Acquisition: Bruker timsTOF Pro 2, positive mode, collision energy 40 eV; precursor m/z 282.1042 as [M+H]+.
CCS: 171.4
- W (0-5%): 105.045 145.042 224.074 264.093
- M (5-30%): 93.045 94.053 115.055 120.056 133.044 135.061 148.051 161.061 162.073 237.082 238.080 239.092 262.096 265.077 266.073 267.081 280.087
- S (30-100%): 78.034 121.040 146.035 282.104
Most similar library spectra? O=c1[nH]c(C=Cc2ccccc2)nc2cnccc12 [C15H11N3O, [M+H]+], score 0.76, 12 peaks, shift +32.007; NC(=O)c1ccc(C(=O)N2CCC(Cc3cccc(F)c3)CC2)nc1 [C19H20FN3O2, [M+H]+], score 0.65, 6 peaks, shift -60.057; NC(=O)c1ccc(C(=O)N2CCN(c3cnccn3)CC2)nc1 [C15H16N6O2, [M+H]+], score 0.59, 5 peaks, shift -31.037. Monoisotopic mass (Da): 281.0964. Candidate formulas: C16H12FN3O (+1.7 ppm), C13H13F2N3O2 (-2.3 ppm), C8H16FN5O3S (+4.0 ppm), C15H17ClFNO (-4.8 ppm), C12H21Cl2NO2 (+7.1 ppm); 24 CHNOPSFCl formulas within 10 ppm. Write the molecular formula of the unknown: C16H12FN3O. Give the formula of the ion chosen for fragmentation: C16H13FN3O+. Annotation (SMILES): Cc1ccc(F)cc1C=Cc1nc2cnccc2c(=O)[nH]1. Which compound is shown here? 2-[2-(5-fluoro-2-methylphenyl)ethenyl]-3H,4H-pyrido[3,4-d]pyrimidin-4-one.
